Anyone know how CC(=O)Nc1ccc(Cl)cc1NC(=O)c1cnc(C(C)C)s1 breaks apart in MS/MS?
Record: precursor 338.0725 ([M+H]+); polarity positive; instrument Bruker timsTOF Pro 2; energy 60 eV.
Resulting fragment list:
m/e;I(rel)
169.017;0.13
165.021;0.06
157.019;0.03
156.012;0.03
154.033;0.04
141.022;0.08
134.048;0.07
128.053;0.11
126.038;1.00
113.030;0.36
112.022;0.31
86.006;0.05
83.991;0.98
82.065;0.03
Ion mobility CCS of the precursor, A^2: 182.5
